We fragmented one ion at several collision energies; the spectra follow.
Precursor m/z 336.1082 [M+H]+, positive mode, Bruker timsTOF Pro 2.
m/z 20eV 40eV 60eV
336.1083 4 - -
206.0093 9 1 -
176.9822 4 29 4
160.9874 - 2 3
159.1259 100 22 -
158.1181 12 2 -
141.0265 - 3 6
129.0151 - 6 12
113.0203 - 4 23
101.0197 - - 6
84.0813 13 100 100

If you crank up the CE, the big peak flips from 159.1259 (C8H17NO2+) to 84.0813 (C5H10N+).
fragments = 176.9822 C6H3F2O2S+, 159.1259 C8H17NO2+, 158.1181 C8H16NO2+, 113.0203 C6H3F2+, 84.0813 C5H10N+
formula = C14H19F2NO4S
smiles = COCC1CN(S(=O)(=O)c2c(F)cccc2F)CC(C)(C)O1
